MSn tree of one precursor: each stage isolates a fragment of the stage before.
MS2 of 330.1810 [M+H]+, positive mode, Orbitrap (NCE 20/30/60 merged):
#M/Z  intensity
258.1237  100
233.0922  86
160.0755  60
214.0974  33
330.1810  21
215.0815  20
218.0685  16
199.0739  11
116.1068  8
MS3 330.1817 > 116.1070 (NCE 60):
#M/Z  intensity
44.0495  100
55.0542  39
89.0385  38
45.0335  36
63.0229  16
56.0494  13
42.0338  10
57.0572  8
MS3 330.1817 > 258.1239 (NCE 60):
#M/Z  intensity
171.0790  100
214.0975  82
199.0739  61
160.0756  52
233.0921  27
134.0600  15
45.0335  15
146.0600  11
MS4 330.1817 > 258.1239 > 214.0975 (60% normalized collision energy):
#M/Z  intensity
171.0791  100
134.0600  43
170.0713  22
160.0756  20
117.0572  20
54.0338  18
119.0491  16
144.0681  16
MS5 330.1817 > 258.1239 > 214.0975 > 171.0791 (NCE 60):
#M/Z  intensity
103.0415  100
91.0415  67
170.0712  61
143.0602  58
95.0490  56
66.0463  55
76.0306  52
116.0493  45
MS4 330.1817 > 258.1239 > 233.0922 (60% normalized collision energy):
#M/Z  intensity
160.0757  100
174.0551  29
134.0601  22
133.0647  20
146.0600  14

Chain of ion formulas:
C18H24N3O3+ -(C12H10N2O2)-> C6H14NO+
C18H24N3O3+ -(C4H8O)-> C14H16N3O2+ -(C2H4O)-> C12H12N3O+ -(C2H3O)-> C10H9N3+
{"formula": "C18H23N3O3", "smiles": "COc1cccc(-c2nc(C(=O)N3CCOCC3(C)C)c(C)[nH]2)c1"}
